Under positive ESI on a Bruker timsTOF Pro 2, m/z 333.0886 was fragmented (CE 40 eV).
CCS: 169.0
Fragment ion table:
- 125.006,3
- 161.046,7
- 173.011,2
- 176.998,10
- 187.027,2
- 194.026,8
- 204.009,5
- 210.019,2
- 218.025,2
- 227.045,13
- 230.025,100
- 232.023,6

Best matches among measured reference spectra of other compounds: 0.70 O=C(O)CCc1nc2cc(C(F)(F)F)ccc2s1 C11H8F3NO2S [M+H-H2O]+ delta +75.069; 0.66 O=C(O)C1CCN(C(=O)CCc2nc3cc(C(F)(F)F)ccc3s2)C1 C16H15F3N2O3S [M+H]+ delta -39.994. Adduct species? [M+H]+. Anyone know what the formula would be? C14H15F3N2O2S. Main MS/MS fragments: 230.025 C10H7F3NS+, 227.045 C10H9F2N2S+, 176.998 C7H4F3S+. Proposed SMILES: COC(C)C(=O)Nc1cc(C(F)(F)F)ccc1SCCC#N.
